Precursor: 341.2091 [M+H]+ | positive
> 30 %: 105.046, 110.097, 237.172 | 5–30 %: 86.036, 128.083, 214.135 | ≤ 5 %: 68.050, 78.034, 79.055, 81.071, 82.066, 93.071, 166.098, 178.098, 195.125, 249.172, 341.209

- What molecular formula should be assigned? C18H24N6O
- Can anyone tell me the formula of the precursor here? C18H25N6O+
- SMILES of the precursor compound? CC(C)n1c(C2C(C3CC3)CCN2Cc2cc(C#N)c[nH]2)n[nH]c1=O
- Instrument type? Bruker timsTOF Pro 2
- Collision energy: 20/40/60 eV combined
- Collision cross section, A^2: 186.2
